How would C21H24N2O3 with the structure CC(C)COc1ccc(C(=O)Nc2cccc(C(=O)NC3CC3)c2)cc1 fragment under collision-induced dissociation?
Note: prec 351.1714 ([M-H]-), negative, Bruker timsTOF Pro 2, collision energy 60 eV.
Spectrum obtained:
MAJOR, over 30%: 209.048; 210.056; 293.094. MODERATE, 5 to 30%: 211.065; 92.028; 168.058; 181.053; 235.052; 93.035; 182.061. MINOR, up to 5%: 265.063; 118.030; 236.035; 265.098; 238.051; 167.050.
